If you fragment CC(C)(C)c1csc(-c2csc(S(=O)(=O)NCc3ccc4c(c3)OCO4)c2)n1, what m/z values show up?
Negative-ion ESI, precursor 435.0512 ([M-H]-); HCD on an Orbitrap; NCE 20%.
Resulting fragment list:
# Product m/z,INTENSITY,ion
435.0513,999,C19H19N2O4S3-
188.0455,89,
64.9696,43,HO2S-
112.9848,27,
256.0335,25,
